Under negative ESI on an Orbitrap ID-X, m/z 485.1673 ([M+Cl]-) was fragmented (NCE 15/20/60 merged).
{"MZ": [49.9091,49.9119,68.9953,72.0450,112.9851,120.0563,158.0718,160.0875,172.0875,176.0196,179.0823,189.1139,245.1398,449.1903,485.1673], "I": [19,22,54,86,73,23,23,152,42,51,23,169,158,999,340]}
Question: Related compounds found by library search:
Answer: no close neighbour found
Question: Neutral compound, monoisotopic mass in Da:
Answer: 450.1991
Question: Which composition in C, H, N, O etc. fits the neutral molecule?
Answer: C21H25F3N6O2
Question: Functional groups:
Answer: amide, methoxy, pyridine, pyrrolidine, pyrimidine, trifluoromethyl
Question: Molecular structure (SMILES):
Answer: CCC(=O)N1CCC(Nc2ncnc3c2CN(c2cnc(OC)c(C(F)(F)F)c2)CC3)C1
Question: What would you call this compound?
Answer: Leniolisib
